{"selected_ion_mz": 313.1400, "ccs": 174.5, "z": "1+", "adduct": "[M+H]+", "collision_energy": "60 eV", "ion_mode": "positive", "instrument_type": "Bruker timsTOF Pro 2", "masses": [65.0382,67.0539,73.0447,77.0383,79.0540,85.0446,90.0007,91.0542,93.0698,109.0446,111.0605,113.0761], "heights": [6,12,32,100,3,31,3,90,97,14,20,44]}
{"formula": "C12H22F2N2O3S", "smiles": "CCNC(=O)C(C)NS(=O)(=O)CC1CCC(F)(F)CC1"}
